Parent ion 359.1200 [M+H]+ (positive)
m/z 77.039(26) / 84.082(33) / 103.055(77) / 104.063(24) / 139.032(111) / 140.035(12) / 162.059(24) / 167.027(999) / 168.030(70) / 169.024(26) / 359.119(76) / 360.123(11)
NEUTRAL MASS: 358.1118
CANDIDATE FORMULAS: C16H23ClN2O3S (+2.6 ppm), C13H22Cl2F2N4O (-3.2 ppm), C12H23ClN2O8 (-4.4 ppm), C12H19FN8S2 (-8.6 ppm); 102 CHNOPSFCl formulas within 10 ppm
FORMULA: C16H23ClN2O3S
FRAGMENTS: 103.055 C8H7+, 84.082 C5H10N+
DIAGNOSTIC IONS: 84.082 = tetrahydropyridinium (piperidine type); 77.039 = phenyl
SMILES: Cc1cc(Cl)c(C(=O)N(C)C2CCN(S(C)(=O)=O)CC2)cc1C
INSTRUMENT: Bruker timsTOF Pro 2
COLLISION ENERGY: stepped 20/40/60 eV
CCS: 184.7
